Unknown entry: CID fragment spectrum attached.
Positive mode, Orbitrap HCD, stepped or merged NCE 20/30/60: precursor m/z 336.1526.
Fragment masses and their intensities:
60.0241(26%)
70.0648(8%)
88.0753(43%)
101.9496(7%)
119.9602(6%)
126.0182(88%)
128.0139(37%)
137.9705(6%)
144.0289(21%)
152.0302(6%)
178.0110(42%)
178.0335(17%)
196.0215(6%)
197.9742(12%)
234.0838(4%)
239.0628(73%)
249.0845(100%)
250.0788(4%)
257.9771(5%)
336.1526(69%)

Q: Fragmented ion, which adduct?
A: [M+H]+
Q: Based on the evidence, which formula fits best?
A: C14H20F3N3O3
Q: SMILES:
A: Cc1noc(C(F)(F)F)c1C(=O)NCC(C)(C)N1CCOCC1
